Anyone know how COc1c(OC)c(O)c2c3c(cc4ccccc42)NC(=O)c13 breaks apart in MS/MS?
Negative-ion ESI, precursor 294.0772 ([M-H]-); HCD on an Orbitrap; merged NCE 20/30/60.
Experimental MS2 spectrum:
-----
180.045 = 11
182.061 = 18
208.040 = 16
226.050 = 35
236.034 = 21
264.029 = 100
279.052 = 48
294.076 = 62
-----
